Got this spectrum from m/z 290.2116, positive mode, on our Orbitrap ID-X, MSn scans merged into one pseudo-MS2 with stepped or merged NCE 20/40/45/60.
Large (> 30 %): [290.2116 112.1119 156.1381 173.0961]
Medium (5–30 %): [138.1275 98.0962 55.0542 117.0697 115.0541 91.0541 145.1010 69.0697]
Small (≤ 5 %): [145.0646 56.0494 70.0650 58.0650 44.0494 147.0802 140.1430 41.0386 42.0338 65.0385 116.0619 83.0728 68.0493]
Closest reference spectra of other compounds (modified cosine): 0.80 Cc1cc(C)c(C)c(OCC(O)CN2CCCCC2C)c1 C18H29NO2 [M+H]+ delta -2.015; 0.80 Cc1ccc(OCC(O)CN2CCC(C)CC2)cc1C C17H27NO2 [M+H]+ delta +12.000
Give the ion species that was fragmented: [M+H]+
What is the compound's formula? C18H27NO2
Which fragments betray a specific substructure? 91.0541 = benzyl/tropylium
Enter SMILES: C1Cc2ccc(OCC(O)CN3CCCC(C)C3)cc2C1
